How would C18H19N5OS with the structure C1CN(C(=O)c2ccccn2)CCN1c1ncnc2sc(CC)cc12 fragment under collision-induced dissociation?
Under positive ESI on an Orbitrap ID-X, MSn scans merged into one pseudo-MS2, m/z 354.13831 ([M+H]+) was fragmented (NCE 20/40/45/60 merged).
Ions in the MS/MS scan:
mz 44.04948 intens 5 [C2H6N+]
mz 45.03348 intens 7
mz 51.02288 intens 14 [C4H3+]
mz 78.03370 intens 13 [C5H4N+]
mz 96.04424 intens 54 [C5H6NO+]
mz 105.04457 intens 17 [C6H5N2+]
mz 124.03911 intens 31
mz 136.00889 intens 2 [C6H4N2S+]
mz 145.07584 intens 9 [C9H9N2+]
mz 148.00880 intens 5 [C7H4N2S+]
mz 149.07072 intens 51 [C8H9N2O+]
mz 150.02447 intens 2 [C7H6N2S+]
mz 163.03230 intens 7 [C8H7N2S+]
mz 175.08653 intens 26 [C10H11N2O+]
mz 179.06361 intens 3
mz 190.04315 intens 9 [C9H8N3S+]
mz 191.05097 intens 32 [C9H9N3S+]
mz 206.07451 intens 100 [C10H12N3S+]
mz 232.09048 intens 2 [C12H14N3S+]
mz 354.13728 intens 63 [C18H20N5OS+]
